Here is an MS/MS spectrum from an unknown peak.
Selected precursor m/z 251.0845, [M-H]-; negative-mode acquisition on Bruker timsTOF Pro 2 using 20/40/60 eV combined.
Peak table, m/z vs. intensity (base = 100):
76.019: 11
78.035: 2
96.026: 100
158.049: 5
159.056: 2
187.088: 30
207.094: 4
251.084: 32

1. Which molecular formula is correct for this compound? C12H13FN2O3
2. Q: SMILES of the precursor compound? O=C(NC1(C(=O)O)CCCC1)c1ccncc1F
